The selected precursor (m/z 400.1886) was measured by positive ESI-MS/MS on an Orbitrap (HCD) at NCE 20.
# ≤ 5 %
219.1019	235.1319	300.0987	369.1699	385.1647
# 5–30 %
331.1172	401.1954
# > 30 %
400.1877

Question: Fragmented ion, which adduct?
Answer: [M]+
Question: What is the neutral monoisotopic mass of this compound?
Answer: 400.1886
Question: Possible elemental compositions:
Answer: C17H34Cl2N2O4 (-1.0 ppm), C23H28O6 (+1.4 ppm), C18H28F4O5 (+4.7 ppm); 53 CHNOPSFCl formulas within 5 ppm
Question: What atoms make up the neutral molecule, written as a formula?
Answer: C23H28O6
Question: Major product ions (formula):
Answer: 385.1647 C22H25O6+; 369.1699 C22H25O5+; 331.1172 C18H19O6+; 300.0987 C17H16O5+; 235.1319 C14H19O3+; 219.1019 C13H15O3+
Question: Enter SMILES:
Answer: COc1cc2c(c(OC)c1OC)-c1c(cc3c(c1OC)OCO3)CC(C)C(C)C2
Question: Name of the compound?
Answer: Schisandrin B
Question: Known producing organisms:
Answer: Schisandra chinensis, Schisandra sphenanthera, Schisandra rubriflora and others
